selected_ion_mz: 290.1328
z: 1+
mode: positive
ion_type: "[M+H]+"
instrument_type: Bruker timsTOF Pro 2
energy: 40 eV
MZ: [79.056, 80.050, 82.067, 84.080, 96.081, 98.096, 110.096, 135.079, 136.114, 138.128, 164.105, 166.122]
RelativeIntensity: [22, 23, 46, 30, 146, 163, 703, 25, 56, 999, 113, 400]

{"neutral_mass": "289.1249", "precursor_ion": "C15H20N3OS+", "fragments": "138.128 C9H16N+, 110.096 C7H12N+, 98.096 C6H12N+, 96.081 C6H10N+, 82.067 C5H8N+", "diagnostic_ions": "84.080 = tetrahydropyridinium (piperidine type)", "formula": "C15H19N3OS", "rdbe": "8", "groups": "tertiary amine, piperidine, pyrrolidine, thiophene", "smiles": "CC1CC2CCC(c3nc(-c4ccsc4)no3)CN2C1"}
